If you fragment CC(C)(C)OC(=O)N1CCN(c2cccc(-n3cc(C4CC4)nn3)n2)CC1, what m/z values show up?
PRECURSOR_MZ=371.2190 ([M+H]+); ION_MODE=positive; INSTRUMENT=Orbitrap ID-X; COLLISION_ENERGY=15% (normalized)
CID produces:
# Strong, above 30% of base peak
243.1603,287.1503
# Medium, 5-30%
175.0979,176.1056,219.0877,220.0955,271.1665 [C14H19N6+],315.1563 [C15H19N6O2+]
